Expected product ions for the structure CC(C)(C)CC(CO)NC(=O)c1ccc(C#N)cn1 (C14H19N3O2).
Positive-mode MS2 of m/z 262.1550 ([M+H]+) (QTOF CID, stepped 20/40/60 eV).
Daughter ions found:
ABUNDANT (over 30%): 103.029 244.145 148.051 | LESS ABUNDANT (5 to 30%): 131.024 114.128 97.102 188.082 130.040 76.018 262.156 | LOW ABUNDANCE (up to 5%): 160.051 121.040
